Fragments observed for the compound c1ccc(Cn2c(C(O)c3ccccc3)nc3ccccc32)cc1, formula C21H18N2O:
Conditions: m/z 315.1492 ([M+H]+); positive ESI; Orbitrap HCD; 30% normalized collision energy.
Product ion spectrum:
MZ: 91.0542 207.0918 297.1386 315.1489
Relative intensity: 100 14 54 14
